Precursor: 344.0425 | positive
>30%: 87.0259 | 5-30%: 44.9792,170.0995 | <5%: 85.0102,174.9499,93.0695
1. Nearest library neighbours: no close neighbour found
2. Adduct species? [M+H]+
3. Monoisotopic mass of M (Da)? 343.0354
4. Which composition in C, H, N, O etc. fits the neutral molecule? C13H18BrN3OS
5. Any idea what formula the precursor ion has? C13H19BrN3OS+
6. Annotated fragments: 170.0995 C9H16NS+; 87.0259 C4H7S+; 85.0102 C4H5S+; 44.9792 CHS+
7. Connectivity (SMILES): c1nc(OC2CCN(C3CCSC3)CC2)ncc1Br
8. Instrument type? Orbitrap ID-X
9. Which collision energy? NCE 60%
